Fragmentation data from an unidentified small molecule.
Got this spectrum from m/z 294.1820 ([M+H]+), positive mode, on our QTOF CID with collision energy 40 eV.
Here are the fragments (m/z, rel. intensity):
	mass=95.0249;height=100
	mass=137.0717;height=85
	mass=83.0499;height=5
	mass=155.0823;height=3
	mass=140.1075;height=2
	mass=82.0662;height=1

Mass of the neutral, [M+H]+ basis: 294.1820 - 1.0073 = 293.1747 Da
14 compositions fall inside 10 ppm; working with C15H23N3O3 (+2.7 ppm; RDBE 6).
The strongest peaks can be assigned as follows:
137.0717 C7H9N2O+, loss of C8H15NO2
95.0249 C4H3N2O+, loss of C11H21NO2
83.0499 C5H7O+, loss of C10H17N3O2
Which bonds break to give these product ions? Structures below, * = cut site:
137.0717 *C(=O)c1cn(C(C)C)cn1
95.0249 *C(=O)c1cn(*)cn1
83.0499 *CC1(*)CCOC1
So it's CC1CN(C(=O)c2cn(C(C)C)cn2)CC2(CCOC2)O1, which fits C15H23N3O3.
